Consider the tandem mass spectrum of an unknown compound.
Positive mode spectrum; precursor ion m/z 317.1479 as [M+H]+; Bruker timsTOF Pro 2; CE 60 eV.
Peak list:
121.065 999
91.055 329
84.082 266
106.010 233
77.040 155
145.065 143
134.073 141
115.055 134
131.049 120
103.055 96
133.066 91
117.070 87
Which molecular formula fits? C15H19F3N2O2
Connectivity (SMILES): COc1ccc(C2CCN(C(=O)NCC(F)(F)F)CC2)cc1
